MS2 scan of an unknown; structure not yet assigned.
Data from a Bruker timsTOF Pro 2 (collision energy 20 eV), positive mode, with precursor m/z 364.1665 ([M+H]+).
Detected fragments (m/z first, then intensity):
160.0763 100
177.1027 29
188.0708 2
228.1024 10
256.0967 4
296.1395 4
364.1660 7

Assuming [M+H]+, subtracting the adduct gives 364.1665 - 1.0073 = 363.1592 Da for the neutral.
There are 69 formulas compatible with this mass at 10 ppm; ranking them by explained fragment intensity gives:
C9H24F2N7O4P -0.9 ppm, 100%
C21H21N3O3 +2.6 ppm, 100%
C11H19F2N9O3 +3.7 ppm, 100%
C16H22ClN7O +4.9 ppm, 100%
C15H22N7O2P +5.4 ppm, 100%
Tied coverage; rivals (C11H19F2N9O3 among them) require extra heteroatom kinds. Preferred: C21H21N3O3, +2.6 ppm, RDBE 13.
Fragment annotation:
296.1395 C17H18N3O2+, loss of C4H4O
177.1027 C10H13N2O+, loss of C11H9NO2
160.0763 C10H10NO+, loss of C11H12N2O2
Parts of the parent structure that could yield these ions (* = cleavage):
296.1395 *Nc1cccc(NC(=O)Cc2c[nH]c3ccc(OC)cc23)c1
177.1027 *Nc1cccc(NC(=O)C2CC2)c1
Answer: C21H21N3O3, COc1ccc2[nH]cc(CC(=O)Nc3cccc(NC(=O)C4CC4)c3)c2c1
